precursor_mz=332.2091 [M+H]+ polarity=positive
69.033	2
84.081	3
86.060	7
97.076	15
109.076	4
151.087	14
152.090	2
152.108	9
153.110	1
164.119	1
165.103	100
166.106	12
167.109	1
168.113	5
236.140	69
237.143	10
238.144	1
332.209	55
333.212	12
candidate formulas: C12H28F3N5S (+0.2 ppm), C17H25N5O2 (+3.0 ppm), C14H26F5N3 (-8.7 ppm); 16 CHNOPSFCl formulas within 10 ppm
formula: C17H25N5O2
fragments: 236.140 C12H18N3O2+; 165.103 C9H13N2O+; 152.108 C9H14NO+; 151.087 C8H11N2O+; 97.076 C5H9N2+
smiles: Cc1cc(C)n(C(C)CC(=O)NC2(c3noc(C)n3)CCCC2)n1
instrument: Bruker timsTOF Pro 2
collision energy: 20 eV
ccs: 183.1
